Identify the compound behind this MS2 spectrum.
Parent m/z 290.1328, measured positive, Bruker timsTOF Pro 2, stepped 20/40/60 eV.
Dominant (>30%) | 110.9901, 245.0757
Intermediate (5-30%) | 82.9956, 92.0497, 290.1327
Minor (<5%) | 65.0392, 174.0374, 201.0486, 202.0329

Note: [M+H]+ assumed; M = 290.1328 - 1.0073 = 289.1255 Da.
27 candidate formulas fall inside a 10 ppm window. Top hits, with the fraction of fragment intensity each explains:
C15H19N3OS +2.2 ppm, 100%
C13H24NO2PS -3.5 ppm, 99%
C14H24ClNOS -4.1 ppm, 99%
C12H17F2N3O3 +6.0 ppm, 100%
C8H16FN9S +7.5 ppm, 100%
The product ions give C15H19N3OS and C12H17F2N3O3 the same support; formula: C15H19N3OS (+2.2 ppm, RDBE 8).
Reading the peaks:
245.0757 C13H13N2OS+, loss of dimethylamine or ethylamine (C2H7N)
201.0486 C11H9N2S+, loss of C4H11NO
110.9901 C5H3OS+, loss of C10H17N3
92.0497 C6H6N+, loss of C9H14N2OS
82.9956 C4H3S+, loss of C11H17N3O
Portions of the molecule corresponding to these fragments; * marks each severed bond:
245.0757 *CCN(Cc1ccccn1)C(=O)c1ccsc1
110.9901 *C(=O)c1ccsc1
92.0497 *Cc1ccccn1
82.9956 *c1ccsc1
Answer: C15H19N3OS, CN(C)CCN(Cc1ccccn1)C(=O)c1ccsc1
